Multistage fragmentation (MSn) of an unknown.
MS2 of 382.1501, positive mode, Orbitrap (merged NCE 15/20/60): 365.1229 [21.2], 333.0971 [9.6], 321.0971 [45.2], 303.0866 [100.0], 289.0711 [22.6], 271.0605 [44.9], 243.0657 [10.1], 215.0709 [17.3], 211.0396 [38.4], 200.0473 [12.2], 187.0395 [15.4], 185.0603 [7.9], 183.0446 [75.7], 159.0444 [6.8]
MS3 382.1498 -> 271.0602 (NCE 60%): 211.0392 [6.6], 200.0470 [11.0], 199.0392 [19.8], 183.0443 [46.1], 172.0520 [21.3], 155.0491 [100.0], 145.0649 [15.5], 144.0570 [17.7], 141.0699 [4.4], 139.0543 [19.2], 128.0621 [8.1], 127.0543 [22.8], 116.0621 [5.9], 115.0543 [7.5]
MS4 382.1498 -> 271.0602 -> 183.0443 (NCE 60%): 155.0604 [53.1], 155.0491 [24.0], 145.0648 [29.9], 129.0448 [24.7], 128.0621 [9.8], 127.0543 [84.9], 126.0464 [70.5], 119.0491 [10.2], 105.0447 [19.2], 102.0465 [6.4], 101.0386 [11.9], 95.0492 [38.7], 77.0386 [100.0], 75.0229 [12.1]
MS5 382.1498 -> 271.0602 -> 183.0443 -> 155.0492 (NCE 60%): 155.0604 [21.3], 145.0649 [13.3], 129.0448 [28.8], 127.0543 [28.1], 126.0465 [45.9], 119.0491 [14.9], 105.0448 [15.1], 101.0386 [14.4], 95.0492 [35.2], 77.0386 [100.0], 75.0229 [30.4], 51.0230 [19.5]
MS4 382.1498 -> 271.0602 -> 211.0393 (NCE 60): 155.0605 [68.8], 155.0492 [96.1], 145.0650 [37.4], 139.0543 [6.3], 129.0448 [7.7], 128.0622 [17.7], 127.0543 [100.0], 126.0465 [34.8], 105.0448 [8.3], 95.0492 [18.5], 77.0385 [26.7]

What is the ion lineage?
C18H24NO8+ -(C3H13NO3)-> C15H11O5+ -(C3H4O3)-> C12H7O2+ -(CO)-> C11H7O+
C18H24NO8+ -(C3H13NO3)-> C15H11O5+ -(C2H4O2)-> C13H7O3+
1. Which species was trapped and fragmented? [M+NH4]+
2. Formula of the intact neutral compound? C18H20O8
3. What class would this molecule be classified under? Indanes / Indanones
4. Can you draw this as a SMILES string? c1(O)cccc2c1C(=O)C1(CC(CC(=O)OC)OC1C)C2(O)C(=O)OC
